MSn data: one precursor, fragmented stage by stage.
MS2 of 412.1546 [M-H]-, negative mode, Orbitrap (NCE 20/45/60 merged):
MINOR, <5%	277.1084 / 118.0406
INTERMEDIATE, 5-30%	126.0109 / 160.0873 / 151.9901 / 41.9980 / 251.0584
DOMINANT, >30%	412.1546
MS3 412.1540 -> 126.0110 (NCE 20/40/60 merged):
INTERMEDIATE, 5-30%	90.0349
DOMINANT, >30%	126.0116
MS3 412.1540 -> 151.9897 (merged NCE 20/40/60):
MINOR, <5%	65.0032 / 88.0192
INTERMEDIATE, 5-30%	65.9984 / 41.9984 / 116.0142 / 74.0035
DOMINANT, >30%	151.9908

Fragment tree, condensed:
C21H23ClN5O2- -(C15H18N4O2)-> C6H5ClN-
{"formula": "C21H24ClN5O2", "smiles": "c1nn(C(C)C)c2ncc(C(=O)Nc3ccc(C(=O)NCC(C)C)c(Cl)c3)cc12"}
